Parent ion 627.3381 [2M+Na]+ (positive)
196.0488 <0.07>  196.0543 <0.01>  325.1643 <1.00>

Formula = C16H22N4O2
Fragments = 325.1643 C16H22N4NaO2+, 196.0488 C9H7N3NaO+
Smiles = CCC1(C)CN(C(=O)NCc2cn3ccccc3n2)CCO1
Instrument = Bruker timsTOF Pro 2
Collision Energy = stepped 20/40/60 eV
Ccs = 249.2
